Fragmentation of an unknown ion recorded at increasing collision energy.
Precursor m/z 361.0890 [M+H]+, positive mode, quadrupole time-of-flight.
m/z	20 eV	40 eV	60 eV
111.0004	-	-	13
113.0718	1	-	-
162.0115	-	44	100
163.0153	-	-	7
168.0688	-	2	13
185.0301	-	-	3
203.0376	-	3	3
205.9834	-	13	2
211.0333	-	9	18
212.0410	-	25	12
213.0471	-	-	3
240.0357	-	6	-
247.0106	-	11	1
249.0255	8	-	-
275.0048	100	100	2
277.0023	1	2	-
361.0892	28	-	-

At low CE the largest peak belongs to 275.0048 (C13H8ClN2OS+); by high CE, 162.0115 (C7H4N3S+) is largest.
1. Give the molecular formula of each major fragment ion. 275.0048 C13H8ClN2OS+, 247.0106 C12H8ClN2S+, 212.0410 C12H8N2S+, 211.0333 C12H7N2S+, 162.0115 C7H4N3S+
2. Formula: C17H17ClN4OS
3. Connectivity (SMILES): n1c(C)c2cc(C(=O)N3CCC(N)C3)sc2n1-c1ccccc1Cl
4. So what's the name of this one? (3R)-1-[1-(2-chlorophenyl)-3-methyl-1H-thieno[2,3-c]pyrazole-5-carbonyl]pyrrolidin-3-amine
